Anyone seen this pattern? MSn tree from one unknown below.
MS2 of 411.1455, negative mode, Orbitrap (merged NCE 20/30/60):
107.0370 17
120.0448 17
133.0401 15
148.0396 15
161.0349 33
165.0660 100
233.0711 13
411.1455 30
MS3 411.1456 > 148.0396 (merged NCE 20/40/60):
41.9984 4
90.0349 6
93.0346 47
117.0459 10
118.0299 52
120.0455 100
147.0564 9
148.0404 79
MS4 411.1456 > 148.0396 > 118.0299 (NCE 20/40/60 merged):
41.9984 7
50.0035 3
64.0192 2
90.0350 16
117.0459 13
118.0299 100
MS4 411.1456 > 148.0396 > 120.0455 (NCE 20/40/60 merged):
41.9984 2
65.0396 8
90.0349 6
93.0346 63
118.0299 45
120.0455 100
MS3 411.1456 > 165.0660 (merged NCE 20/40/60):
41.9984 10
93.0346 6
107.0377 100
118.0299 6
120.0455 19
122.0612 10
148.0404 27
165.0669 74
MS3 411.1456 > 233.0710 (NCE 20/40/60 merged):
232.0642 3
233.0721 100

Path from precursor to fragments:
C24H19N4O3- -(C16H13N3O)-> C8H6NO2- -(CH2O)-> C7H4NO-
C24H19N4O3- -(C16H13N3O)-> C8H6NO2- -(CO)-> C7H6NO-
C24H19N4O3- -(C16H10N2O)-> C8H9N2O2-
Ionized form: [M-H]-. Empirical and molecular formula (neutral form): C24H20N4O3. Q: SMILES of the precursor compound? O=C(CN1C(=O)c2cccnc2Oc2ccccc21)NCCc1c[nH]c2ccccc12. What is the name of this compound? N-[2-(1H-indol-3-yl)ethyl]-2-(5-oxopyrido[2,3-b][1,5]benzoxazepin-6(5H)-yl)acetamide.
